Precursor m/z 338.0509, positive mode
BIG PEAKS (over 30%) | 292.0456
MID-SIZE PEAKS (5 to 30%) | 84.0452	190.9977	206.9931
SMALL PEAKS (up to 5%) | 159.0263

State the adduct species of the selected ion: [M+H]+. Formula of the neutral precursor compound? C12H13F2NO6S. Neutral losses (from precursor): CH2O2 (formic acid (or H2O + CO)) to 292.0456. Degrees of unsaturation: 6. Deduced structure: COc1cc(F)c(S(=O)(=O)N2CCOC(C(=O)O)C2)cc1F. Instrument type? Bruker timsTOF Pro 2. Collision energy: 20 eV. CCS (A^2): 164.0.
